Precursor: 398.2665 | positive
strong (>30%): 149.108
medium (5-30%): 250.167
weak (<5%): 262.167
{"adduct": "[M+H]+", "formula": "C21H31N7O", "precursor_ion": "C21H32N7O+", "fragments": "250.167 C12H20N5O+, 149.108 C9H13N2+", "smiles": "CNC(=O)c1nc(C)c(C)c(N2CCC(NCc3nc4c(n3C)CCCC4)C2)n1", "instrument": "Bruker timsTOF Pro 2", "collision_energy": "40 eV", "ccs": "198.4"}
